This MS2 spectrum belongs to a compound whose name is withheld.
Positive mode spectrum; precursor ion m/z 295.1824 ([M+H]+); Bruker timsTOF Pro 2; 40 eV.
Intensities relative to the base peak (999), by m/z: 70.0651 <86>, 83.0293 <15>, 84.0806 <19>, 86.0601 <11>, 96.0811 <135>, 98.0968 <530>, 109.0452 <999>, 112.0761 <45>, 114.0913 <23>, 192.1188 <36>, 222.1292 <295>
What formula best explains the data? C16H23FN2O2
Structure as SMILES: CNC(=O)CCN1CCCC(OCc2ccccc2F)C1
